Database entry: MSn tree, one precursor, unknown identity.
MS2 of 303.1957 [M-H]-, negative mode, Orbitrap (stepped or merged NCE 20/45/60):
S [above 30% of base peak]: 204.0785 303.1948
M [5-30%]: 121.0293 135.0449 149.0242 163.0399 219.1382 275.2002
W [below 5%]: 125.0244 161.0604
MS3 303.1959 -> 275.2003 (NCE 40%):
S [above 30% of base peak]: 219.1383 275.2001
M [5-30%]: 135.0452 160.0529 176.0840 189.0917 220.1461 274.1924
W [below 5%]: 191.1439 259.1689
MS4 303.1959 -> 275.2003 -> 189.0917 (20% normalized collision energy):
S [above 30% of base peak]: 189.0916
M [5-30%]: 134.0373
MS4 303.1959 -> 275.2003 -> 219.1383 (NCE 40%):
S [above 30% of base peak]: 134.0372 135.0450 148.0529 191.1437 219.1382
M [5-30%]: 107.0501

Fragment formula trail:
C19H27O3- -(CO)-> C18H27O2- -(C6H14)-> C12H13O2-
C19H27O3- -(CO)-> C18H27O2- -(C4H8)-> C14H19O2-
Question: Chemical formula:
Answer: C19H28O3
Question: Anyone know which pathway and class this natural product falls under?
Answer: Polyketides / Aromatic polyketides
Question: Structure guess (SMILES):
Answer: CCCCCCCc1c(O)cc(CC=C(C)C)c(O)c1C=O
Question: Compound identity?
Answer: Flavoglaucin
